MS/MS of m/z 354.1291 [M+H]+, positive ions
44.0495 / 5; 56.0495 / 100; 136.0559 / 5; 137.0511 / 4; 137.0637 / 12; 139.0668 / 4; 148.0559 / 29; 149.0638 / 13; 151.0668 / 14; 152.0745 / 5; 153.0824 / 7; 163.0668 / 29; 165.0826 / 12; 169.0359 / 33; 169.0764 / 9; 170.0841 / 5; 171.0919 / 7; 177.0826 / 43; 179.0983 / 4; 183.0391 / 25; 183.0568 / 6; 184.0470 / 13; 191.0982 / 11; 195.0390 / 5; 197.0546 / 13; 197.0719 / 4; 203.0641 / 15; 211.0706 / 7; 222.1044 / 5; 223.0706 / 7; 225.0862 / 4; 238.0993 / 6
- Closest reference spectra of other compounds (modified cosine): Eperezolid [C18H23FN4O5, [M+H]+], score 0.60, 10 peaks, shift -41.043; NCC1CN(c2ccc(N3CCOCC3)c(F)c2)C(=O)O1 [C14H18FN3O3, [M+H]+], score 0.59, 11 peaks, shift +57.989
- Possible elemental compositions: C16H20FN3O3S (+2.5 ppm), C16H23N3O2S2 (-3.8 ppm), C10H22F3N3O5S (-4.0 ppm); 38 CHNOPSFCl formulas within 5 ppm
- Give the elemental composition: C16H20FN3O3S
- Assigned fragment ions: 177.0826 C10H10FN2+, 169.0359 C8H8FNS+, 56.0495 C3H6N+
- Functional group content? amide, aniline nitrogen, carbamate, thioether, benzene ring, aryl fluoride
- Suggested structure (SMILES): CC(=O)NCC1CN(c2ccc(N3CCSCC3)c(F)c2)C(=O)O1
- Which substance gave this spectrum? Sutezolid
- Which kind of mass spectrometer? Orbitrap ID-X
- Energy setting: 60% (normalized)
